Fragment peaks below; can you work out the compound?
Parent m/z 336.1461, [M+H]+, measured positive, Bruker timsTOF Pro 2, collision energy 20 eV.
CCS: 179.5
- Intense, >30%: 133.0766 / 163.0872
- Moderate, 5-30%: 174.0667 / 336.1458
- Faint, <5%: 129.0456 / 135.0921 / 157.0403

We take [M+H]+, so the intact neutral weighs 336.1461 - 1.0073 = 335.1388 Da.
Of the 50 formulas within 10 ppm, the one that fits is C18H17N5O2 (+1.8 ppm, RDBE 13).
Fragment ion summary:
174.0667 C9H8N3O+, loss of C9H10N2O
163.0872 C9H11N2O+, loss of C9H7N3O
133.0766 C8H9N2+, loss of C10H9N3O2
Record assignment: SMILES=O=C(NC1(c2ncccn2)CCOCC1)c1cnc2ccccc2n1; formula=C18H17N5O2
